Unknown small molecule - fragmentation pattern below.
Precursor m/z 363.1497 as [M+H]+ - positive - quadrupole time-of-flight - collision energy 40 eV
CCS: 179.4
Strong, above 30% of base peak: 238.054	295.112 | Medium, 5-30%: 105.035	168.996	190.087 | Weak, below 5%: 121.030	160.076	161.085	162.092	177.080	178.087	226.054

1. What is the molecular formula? C17H22N4O3S
2. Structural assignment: O=C(NCCCn1ccnc1)c1cccc(S(=O)(=O)N2CCCC2)c1
